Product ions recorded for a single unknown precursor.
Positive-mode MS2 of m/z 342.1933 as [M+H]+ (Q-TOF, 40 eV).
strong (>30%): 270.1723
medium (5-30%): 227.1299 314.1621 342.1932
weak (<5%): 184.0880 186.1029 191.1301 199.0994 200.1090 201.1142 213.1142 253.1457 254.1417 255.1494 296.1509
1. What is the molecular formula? C18H23N5O2
2. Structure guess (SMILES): CCOC(=O)N1CCN(c2nc(-c3ccncc3)nc(C)c2C)CC1
3. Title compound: ethyl 4-[5,6-dimethyl-2-(pyridin-4-yl)pyrimidin-4-yl]piperazine-1-carboxylate
